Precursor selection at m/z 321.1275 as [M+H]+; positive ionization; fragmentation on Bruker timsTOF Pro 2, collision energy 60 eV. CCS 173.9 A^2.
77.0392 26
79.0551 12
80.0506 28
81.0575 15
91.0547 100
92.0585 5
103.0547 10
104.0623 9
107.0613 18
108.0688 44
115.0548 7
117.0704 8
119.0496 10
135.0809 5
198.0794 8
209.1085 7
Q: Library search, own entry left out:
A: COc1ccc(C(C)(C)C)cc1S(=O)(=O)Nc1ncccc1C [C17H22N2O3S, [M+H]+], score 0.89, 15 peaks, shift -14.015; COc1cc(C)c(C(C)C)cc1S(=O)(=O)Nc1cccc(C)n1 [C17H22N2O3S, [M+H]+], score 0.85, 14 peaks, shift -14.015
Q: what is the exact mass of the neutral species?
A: 320.1195
Q: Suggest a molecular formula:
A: C16H20N2O3S
Q: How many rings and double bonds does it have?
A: 8
Q: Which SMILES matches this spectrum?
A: COc1ccc(C(C)C)cc1S(=O)(=O)Nc1ncccc1C
